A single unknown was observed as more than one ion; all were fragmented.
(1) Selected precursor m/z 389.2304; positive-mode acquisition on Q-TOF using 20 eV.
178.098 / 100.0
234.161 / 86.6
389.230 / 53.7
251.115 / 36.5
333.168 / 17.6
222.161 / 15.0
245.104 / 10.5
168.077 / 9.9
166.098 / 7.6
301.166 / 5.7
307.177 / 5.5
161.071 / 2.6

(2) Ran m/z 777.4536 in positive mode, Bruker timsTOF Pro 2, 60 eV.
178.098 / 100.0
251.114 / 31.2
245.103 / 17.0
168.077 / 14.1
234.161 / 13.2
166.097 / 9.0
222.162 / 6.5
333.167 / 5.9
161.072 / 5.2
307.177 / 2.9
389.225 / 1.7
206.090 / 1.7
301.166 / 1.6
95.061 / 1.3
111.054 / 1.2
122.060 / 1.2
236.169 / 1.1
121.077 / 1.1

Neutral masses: 388.2231 from 389.2304 as [M+H]+; 388.2232 from 777.4536 as [2M+H]+.
{"formula": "C19H28N6O3", "fragments": "from the [2M+H]+ precursor, 251.114 C11H15N4O3+; 245.103 C12H13N4O2+; 234.161 C13H20N3O+; 178.098 C9H12N3O+; 168.077 C7H10N3O2+", "smiles": "Cn1cc(C2C(CNc3cc(=O)n(C)c(=O)n3C)CC(=O)N2C(C)(C)C)cn1"}
